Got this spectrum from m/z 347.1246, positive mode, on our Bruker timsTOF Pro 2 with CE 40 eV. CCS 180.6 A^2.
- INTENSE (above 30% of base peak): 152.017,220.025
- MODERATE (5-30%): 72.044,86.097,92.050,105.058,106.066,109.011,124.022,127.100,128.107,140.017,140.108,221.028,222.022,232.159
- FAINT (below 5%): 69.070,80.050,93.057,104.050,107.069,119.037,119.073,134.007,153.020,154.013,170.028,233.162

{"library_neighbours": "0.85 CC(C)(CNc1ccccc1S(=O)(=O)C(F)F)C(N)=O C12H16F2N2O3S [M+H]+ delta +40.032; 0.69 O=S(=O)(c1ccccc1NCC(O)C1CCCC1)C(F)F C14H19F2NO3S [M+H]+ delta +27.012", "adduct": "[M+H]+", "formula": "C15H20F2N2O3S", "fragments": "220.025 C8H8F2NO2S+; 140.108 C8H14NO+; 140.017 C6H6NOS+; 124.022 C6H6NS+; 92.050 C6H6N+", "smiles": "O=C(CCNc1ccccc1S(=O)(=O)C(F)F)NC1CCCC1"}
